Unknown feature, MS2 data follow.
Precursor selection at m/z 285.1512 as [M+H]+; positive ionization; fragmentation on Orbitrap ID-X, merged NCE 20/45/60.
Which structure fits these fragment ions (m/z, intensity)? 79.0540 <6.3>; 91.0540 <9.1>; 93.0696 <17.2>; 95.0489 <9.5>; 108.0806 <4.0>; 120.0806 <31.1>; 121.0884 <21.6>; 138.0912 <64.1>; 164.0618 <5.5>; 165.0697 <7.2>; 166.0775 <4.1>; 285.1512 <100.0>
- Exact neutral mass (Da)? 284.1437
- Molecular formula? C16H17FN4
- Identify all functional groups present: aniline nitrogen; benzene ring; pyridine; imidazole; aryl fluoride
- SMILES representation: Cc1ccc(CNc2nc3ccc(F)cc3n2C)nc1C
